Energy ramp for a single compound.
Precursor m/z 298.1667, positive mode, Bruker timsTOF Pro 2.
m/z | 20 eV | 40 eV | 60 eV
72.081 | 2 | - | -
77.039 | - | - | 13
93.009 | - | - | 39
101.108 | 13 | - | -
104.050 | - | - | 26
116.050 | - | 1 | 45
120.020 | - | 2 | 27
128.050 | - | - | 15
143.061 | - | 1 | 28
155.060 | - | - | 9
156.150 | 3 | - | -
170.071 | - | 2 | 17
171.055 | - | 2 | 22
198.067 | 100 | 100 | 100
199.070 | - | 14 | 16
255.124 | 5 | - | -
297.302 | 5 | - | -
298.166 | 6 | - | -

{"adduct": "[M+H]+", "fragments": "198.067 C11H8N3O+, 170.071 C10H8N3+, 120.020 C5H2N3O+, 101.108 C5H13N2+, 77.039 C6H5+", "formula": "C16H19N5O", "smiles": "CN(C)C1CN(C(=O)Nc2cnc(-c3ccccc3)nc2)C1"}
